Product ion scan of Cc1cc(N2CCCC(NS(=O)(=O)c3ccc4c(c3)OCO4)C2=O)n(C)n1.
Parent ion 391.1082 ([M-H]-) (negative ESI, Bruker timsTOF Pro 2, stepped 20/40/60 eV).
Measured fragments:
strong (>30%): 184.9918 [C7H5O4S-] 391.1086 [C17H19N4O5S-]
medium (5-30%): 91.0197 [C6H3O-] 110.0730 [C5H8N3-] 121.0300 [C7H5O2-] 200.0026 [C7H6NO4S-] 363.1143 [C16H19N4O4S-]
weak (<5%): 95.0499 [C6H7O-] 172.0078 [C6H6NO3S-]
